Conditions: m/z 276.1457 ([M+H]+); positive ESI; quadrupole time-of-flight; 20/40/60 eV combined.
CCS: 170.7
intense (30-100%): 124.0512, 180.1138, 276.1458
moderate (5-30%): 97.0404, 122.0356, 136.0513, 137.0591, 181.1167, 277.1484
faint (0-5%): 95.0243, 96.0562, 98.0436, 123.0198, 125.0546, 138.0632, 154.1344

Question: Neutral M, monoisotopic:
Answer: 275.1382
Question: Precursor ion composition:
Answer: C13H18N5O2+
Question: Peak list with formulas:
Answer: 180.1138 C9H14N3O+, 136.0513 C6H6N3O+, 124.0512 C5H6N3O+, 122.0356 C5H4N3O+, 97.0404 C4H5N2O+
Question: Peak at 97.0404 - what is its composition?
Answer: C4H5N2O+
Question: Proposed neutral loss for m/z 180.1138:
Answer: C4H4N2O
Question: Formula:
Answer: C13H17N5O2
Question: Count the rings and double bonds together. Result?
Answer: 8
Question: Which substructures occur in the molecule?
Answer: amide, pyrazole
Question: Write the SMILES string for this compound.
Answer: CC(C)Cc1cc(NC(=O)c2ccc(=O)[nH]n2)n(C)n1
Question: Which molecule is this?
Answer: N-[1-methyl-3-(2-methylpropyl)-1H-pyrazol-5-yl]-6-oxo-1,6-dihydropyridazine-3-carboxamide
